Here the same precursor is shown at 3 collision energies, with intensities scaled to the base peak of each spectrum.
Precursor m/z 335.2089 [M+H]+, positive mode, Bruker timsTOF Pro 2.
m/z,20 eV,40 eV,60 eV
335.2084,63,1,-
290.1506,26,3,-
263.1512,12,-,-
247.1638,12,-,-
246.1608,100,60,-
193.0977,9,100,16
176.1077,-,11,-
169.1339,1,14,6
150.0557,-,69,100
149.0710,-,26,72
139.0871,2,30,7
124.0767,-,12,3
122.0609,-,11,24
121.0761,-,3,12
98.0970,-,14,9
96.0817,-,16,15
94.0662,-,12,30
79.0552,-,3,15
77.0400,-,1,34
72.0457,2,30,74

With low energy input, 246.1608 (C14H20N3O+) is the prominent product ion; with high energy input, 150.0557 (C8H8NO2+) is.
Q: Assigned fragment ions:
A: 290.1506 C15H20N3O3+; 263.1512 C13H19N4O2+; 246.1608 C14H20N3O+; 193.0977 C10H13N2O2+; 169.1339 C9H17N2O+; 150.0557 C8H8NO2+; 149.0710 C8H9N2O+; 139.0871 C7H11N2O+
Q: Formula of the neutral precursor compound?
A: C17H26N4O3
Q: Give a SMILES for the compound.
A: N(C)(C)C(=O)N1CCN(C(=O)c2noc3c2CCCC3)C(C)(C)C1
